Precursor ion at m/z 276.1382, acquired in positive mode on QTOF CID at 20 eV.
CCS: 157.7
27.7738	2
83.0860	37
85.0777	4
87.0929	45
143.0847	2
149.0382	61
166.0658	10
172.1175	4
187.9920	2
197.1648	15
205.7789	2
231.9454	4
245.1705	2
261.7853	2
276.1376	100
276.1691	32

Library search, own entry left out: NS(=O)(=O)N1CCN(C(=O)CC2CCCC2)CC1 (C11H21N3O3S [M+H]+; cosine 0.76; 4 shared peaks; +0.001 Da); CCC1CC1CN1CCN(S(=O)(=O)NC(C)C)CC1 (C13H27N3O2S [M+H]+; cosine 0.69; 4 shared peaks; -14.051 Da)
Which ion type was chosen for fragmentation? [M+H]+
Formula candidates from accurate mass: C19H17NO (-0.3 ppm), C11H21N3O3S (+2.0 ppm), C12H14FN7 (+5.3 ppm), C12H22NO4P (+8.3 ppm); 17 CHNOPSFCl formulas within 10 ppm
From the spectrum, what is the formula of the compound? C11H21N3O3S
Which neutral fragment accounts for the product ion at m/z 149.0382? C7H13NO
Annotation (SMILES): N1(S(N)(=O)=O)CCN(C(=O)C(C)(C)C2CC2)CC1
Name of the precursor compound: 4-(2-cyclopropyl-2-methylpropanoyl)piperazine-1-sulfonamide
